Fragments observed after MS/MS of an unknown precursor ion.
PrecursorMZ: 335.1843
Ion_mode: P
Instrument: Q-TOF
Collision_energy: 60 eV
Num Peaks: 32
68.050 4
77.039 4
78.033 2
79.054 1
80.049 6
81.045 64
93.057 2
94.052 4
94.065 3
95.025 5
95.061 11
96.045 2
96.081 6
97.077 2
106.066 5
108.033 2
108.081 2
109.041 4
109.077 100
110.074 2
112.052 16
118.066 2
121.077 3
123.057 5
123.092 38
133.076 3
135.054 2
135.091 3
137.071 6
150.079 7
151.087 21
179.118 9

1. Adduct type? [M+H]+
2. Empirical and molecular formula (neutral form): C15H22N6O3
3. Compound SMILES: C1CCOC(c2cnn(CC)c2)C1NC(=O)Cn1ncn(C)c1=O
